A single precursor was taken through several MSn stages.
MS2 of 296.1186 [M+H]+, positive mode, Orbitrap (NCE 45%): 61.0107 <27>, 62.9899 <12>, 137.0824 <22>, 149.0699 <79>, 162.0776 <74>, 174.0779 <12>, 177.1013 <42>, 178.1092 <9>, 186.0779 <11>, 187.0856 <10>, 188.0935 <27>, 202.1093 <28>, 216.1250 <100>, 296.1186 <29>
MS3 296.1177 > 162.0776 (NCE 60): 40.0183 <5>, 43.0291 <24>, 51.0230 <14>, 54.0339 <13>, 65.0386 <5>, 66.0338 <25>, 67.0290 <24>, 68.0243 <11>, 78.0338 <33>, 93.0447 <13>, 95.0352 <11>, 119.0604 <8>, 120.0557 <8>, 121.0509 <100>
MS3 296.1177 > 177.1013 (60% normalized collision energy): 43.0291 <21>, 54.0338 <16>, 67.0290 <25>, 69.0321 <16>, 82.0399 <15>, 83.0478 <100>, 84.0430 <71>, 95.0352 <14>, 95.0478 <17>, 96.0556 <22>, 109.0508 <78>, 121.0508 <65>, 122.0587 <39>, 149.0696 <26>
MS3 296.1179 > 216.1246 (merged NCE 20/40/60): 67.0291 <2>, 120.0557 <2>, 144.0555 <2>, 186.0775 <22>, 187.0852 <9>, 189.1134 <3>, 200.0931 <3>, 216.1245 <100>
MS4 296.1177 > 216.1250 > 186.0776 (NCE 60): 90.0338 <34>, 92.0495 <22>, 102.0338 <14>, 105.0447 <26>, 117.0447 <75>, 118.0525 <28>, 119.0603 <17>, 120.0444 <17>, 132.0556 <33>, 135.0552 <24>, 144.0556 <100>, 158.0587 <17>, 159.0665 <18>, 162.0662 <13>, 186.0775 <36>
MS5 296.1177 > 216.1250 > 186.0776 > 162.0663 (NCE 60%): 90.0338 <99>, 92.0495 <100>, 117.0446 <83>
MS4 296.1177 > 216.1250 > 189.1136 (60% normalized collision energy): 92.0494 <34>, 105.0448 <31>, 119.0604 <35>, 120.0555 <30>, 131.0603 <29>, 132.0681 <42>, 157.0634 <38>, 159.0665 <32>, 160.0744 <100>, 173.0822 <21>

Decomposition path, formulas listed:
C12H18N5O2S+ -(C5H10O2S)-> C7H8N5+
C12H18N5O2S+ -(CH4O2S)-> C11H14N5+ -(C2H6)-> C9H8N5+
C12H18N5O2S+ -(CH4O2S)-> C11H14N5+ -(CHN)-> C10H13N4+
FORMULA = C12H17N5O2S
SMILES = CCCc1cc(N2CC(S(C)(=O)=O)C2)n2ncnc2n1
